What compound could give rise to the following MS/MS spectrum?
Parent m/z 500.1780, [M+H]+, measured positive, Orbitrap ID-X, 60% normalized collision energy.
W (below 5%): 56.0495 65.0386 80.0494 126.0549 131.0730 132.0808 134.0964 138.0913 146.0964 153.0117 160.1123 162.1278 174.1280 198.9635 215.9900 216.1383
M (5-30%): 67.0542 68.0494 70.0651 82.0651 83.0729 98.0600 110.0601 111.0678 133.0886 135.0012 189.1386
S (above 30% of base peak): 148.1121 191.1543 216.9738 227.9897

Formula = C24H29N5O3S2
Smiles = c1(N2CCN(C(=O)C3CCN(S(=O)(=O)c4cccc5nsnc45)CC3)CC2)cccc(C)c1C
Name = 4-({4-[4-(2,3-DIMETHYLPHENYL)PIPERAZINE-1-CARBONYL]PIPERIDIN-1-YL}SULFONYL)-2,1,3-BENZOTHIADIAZOLE
